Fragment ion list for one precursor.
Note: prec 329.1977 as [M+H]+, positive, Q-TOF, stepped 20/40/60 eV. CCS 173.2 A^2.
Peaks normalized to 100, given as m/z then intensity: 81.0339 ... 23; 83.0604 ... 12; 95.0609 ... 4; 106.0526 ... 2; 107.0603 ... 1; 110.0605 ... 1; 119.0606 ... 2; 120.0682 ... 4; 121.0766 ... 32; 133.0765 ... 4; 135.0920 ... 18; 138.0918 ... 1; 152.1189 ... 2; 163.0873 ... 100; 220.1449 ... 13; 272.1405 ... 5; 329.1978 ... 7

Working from [M+H]+: M = 329.1977 - 1.0073 = 328.1904 Da.
Searched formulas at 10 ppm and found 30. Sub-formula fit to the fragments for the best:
C18H24N4O2 +1.5 ppm, 100%
C15H25FN4O3 -2.0 ppm, 98%
C11H21FN10O +6.2 ppm, 98%
C15H28N4O2S -8.8 ppm, 98%
Fragment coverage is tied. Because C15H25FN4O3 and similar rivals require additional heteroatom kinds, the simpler C18H24N4O2 is chosen (+1.5 ppm; RDBE 9).
Fragment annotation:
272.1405 C15H18N3O2+, loss of C3H7N
220.1449 C12H18N3O+, loss of C6H7NO
163.0873 C9H11N2O+, loss of C9H14N2O
135.0920 C8H11N2+, loss of C10H14N2O2
133.0765 C8H9N2+, loss of C10H16N2O2
121.0766 C7H9N2+, loss of C11H16N2O2
95.0609 C5H7N2+, loss of C13H18N2O2
83.0604 C4H7N2+, loss of C14H18N2O2
81.0339 C5H5O+, loss of C13H20N4O
Fragment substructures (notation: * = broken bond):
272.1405 *C(=O)CCC(CNCc1ccco1)C(*)c1nccn1C
220.1449 *C1CCC(=O)N(C2CC2)C1c1nccn1C
95.0609 *C(*)c1nccn1C
83.0604 *c1nccn1C
Confirmed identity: (5R,6S)-1-cyclopropyl-5-({[(furan-2-yl)methyl]amino}methyl)-6-(1-methyl-1H-imidazol-2-yl)piperidin-2-one, C18H24N4O2, Cn1ccnc1C1C(CNCc2ccco2)CCC(=O)N1C1CC1
